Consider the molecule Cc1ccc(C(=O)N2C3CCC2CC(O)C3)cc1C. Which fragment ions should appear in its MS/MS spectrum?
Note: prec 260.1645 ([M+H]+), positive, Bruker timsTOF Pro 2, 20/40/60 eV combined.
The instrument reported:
ProductMz|RA
77.039|11
79.055|6
91.055|8
93.071|5
103.055|5
105.070|21
133.066|33
260.166|100
